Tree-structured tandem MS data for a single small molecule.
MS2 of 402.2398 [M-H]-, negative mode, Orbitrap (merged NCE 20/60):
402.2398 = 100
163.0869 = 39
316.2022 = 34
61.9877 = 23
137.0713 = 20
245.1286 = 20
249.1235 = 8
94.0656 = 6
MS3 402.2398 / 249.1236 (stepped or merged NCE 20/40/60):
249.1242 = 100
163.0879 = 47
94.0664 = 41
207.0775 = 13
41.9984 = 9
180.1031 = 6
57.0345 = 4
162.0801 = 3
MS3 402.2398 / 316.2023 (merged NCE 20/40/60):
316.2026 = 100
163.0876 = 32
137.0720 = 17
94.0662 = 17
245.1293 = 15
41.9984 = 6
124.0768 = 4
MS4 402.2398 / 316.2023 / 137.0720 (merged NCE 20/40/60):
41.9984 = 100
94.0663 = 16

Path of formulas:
C22H32N3O4-, minus C9H15NO gives C13H17N2O3-
C22H32N3O4-, minus C4H6O2 gives C18H26N3O2-, minus C11H17NO gives C7H9N2O-
1. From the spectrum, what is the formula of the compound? C22H33N3O4
2. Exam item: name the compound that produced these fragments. PROPAN-2-YL 2,4-DIMETHYL-5-{4-[2-OXO-2-(PYRROLIDIN-1-YL)ETHYL]PIPERIDINE-1-CARBONYL}-1H-PYRROLE-3-CARBOXYLATE
3. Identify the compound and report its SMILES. Cc1[nH]c(C(=O)N2CCC(CC(=O)N3CCCC3)CC2)c(C)c1C(=O)OC(C)C
